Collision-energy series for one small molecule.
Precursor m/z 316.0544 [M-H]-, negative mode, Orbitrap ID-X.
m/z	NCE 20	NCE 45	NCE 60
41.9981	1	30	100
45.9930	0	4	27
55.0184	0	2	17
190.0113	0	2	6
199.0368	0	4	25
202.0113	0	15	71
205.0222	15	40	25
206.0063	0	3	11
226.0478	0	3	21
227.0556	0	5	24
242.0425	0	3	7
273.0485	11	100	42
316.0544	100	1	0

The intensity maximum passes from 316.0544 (C12H9F3N3O4-) at low energy to 41.9981 (CNO-) at high energy.
formula: C12H10F3N3O4
smiles: N1C(=O)N(c2ccc([N+](=O)[O-])c(C(F)(F)F)c2)C(=O)C1(C)C
name: nilutamide
